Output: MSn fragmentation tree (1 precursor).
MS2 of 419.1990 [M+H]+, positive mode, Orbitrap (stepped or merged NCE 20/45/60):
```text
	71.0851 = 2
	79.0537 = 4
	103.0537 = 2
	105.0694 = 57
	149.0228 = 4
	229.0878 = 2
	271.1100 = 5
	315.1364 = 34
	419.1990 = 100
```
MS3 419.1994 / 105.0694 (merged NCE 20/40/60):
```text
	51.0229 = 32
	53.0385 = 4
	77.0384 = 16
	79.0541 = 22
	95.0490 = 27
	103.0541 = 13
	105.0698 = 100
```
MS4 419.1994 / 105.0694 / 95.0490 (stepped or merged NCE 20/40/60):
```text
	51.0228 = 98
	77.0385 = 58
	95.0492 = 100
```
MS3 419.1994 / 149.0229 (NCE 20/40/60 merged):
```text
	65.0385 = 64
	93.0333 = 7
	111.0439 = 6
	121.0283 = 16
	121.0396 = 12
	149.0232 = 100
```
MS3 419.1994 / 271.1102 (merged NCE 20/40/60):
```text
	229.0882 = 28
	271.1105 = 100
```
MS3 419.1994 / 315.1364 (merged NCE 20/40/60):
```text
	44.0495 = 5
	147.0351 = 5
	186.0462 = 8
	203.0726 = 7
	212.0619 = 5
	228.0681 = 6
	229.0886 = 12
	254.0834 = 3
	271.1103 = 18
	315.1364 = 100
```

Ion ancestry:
C23H24FN6O+, minus C15H15FN6O gives C8H9+
C23H24FN6O+, minus C10H12O gives C13H12FN6+
C23H24FN6O+, minus C8H8 gives C15H16FN6O+
{"formula": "C23H23FN6O", "smiles": "n1(-c2ccc(F)cc2)ncc2c(N3CCOCC3)nc(NC(C)c3ccccc3)nc21"}
